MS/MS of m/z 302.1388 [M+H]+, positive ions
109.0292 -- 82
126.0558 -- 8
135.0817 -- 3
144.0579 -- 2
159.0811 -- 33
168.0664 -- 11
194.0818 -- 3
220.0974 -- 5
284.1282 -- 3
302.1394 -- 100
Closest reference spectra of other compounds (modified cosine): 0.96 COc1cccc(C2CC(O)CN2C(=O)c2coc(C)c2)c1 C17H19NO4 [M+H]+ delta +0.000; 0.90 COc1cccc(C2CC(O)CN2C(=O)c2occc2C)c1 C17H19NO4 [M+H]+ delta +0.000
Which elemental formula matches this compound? C17H19NO4
What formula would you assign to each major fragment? 168.0664 C8H10NO3+; 159.0811 C11H11O+; 109.0292 C6H5O2+
Structure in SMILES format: N1(C(=O)c2ccoc2C)CC(O)CC1c1cccc(OC)c1
Instrument: Bruker timsTOF Pro 2
Which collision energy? 20 eV
Collision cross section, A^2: 167.6
